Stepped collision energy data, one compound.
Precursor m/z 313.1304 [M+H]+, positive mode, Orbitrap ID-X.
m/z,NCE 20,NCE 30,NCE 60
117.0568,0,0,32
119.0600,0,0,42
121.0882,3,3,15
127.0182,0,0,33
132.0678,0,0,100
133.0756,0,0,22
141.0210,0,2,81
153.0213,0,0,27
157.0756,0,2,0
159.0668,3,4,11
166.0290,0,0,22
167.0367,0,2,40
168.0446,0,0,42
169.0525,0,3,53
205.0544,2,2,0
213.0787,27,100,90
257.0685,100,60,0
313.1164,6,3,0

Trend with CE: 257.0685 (C11H14ClN2O3+) dominant early, 132.0678 (C8H8N2+) dominant late.
{"fragments": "257.0685 C11H14ClN2O3+; 213.0787 C10H14ClN2O+; 169.0525 C8H10ClN2+; 167.0367 C8H8ClN2+; 153.0213 C7H6ClN2+; 141.0210 C6H6ClN2+; 133.0756 C8H9N2+; 132.0678 C8H8N2+", "formula": "C15H21ClN2O3", "name": "tert-butyl 4-chloro-2-(4-morpholinyl)phenylcarbamate", "smiles": "CC(C)(C)OC(=O)Nc1ccc(Cl)cc1N1CCOCC1"}
